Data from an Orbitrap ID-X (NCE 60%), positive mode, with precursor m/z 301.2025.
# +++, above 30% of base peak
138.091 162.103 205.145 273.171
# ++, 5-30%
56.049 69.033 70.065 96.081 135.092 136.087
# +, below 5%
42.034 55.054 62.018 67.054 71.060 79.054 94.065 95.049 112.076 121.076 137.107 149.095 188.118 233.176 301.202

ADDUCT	[M+H]+
FORMULA	C17H24N4O
SMILES	Cc1nc(C2CCC2)cc(N2CCN(C(=O)C3CC3)CC2)n1
